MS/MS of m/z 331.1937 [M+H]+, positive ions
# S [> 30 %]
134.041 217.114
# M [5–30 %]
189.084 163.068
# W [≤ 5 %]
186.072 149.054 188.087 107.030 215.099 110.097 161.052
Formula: C18H23FN4O
Smiles: N#Cc1cc(F)ccc1CN1CCC(N2CCCC2C(N)=O)CC1
Instrument: Bruker timsTOF Pro 2
Collision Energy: 40 eV
Ccs: 172.2
